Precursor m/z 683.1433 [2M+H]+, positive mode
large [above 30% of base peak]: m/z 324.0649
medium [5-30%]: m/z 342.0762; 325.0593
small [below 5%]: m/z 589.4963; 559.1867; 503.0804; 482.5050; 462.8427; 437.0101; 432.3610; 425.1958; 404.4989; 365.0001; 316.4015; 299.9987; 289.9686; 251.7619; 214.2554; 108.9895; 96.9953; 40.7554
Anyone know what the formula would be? C13H15N3O6S
Determine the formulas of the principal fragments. 324.0649 C13H14N3O5S+
Groups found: carboxylic acid, sulfonamide, benzene ring, pyrimidine
Give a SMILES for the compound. CC(CNS(=O)(=O)c1ccc2[nH]c(=O)[nH]c(=O)c2c1)CC(=O)O
MS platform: Bruker timsTOF Pro 2
Energy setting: 20 eV
CCS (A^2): 236.6
